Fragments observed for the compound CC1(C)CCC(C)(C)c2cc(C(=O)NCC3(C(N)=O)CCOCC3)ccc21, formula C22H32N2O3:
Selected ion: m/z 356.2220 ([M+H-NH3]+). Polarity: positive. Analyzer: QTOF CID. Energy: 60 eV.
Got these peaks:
mz <- c(215.1436, 172.1248, 131.0860, 145.1014, 200.1194, 157.1013, 143.0861, 117.0700, 91.0545, 116.0626, 159.1169, 129.0704, 119.0859, 130.0786, 105.0700, 187.1474, 144.0936, 142.0770, 115.0540, 133.1005)
i <- c(1000, 580, 451, 330, 267, 236, 150, 131, 115, 114, 107, 74, 73, 66, 60, 46, 45, 37, 30, 28)
